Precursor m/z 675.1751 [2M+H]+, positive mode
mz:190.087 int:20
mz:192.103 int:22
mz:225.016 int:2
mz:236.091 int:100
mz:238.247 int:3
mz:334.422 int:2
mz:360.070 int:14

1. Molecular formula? C15H16ClN3O4
2. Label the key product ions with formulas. 192.103 C11H14NO2+; 190.087 C11H12NO2+
3. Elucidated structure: C1CCN(C(=O)c2ccc(Cn3cc(Cl)cn3)o2)C(C(=O)O)C1
4. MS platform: Bruker timsTOF Pro 2
5. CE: 40 eV
